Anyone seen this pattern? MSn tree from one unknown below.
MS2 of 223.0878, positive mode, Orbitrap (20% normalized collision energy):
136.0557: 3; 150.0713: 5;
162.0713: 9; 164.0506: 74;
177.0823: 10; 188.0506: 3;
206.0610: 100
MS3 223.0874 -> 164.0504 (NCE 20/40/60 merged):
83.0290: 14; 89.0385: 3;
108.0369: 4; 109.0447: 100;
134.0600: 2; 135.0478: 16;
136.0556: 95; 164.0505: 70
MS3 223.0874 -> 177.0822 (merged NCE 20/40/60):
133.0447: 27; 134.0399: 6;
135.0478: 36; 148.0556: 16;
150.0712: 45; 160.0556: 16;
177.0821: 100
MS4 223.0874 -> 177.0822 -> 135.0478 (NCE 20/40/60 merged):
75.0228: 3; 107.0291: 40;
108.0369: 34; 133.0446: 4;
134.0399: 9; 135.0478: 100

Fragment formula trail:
C11H12FN2O2+ -(C2H5NO)-> C9H7FNO+
C11H12FN2O2+ -(CH2O2)-> C10H10FN2+ -(C2H4N)-> C8H6FN+
1. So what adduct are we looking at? [M+H]+
2. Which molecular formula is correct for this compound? C11H11FN2O2
3. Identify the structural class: Indoles and derivatives
4. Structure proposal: c12cc(F)ccc1c(CC(N)C(=O)O)c[nH]2
5. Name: 6-Fluoro-DL-tryptophan
